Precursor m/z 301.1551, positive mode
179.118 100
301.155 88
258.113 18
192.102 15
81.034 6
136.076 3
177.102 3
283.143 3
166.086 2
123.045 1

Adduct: [M+H]+. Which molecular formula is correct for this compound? C17H20N2O3. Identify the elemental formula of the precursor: C17H21N2O3+. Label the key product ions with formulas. 258.113 C15H16NO3+; 192.102 C11H14NO2+; 179.118 C10H15N2O+. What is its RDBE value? 9. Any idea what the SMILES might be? O=C(CCc1ccco1)N1CCN(c2ccccc2O)CC1. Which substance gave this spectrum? 3-(furan-2-yl)-1-[4-(2-hydroxyphenyl)piperazin-1-yl]propan-1-one. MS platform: Bruker timsTOF Pro 2. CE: 20 eV. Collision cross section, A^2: 167.3.
